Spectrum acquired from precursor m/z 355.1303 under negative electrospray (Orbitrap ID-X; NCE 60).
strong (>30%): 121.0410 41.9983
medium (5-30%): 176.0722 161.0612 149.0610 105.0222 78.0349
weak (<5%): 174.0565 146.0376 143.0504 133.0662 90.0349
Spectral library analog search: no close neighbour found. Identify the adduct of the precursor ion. [M-H]-. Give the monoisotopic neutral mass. 356.1372. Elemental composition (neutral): C19H20N2O5. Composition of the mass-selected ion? C19H19N2O5-. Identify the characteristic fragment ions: 41.9983 = cyanate. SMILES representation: c12cc(OCC)c(CNC(=O)c3cccc(C(=O)O)n3)cc1OC(C)C2.
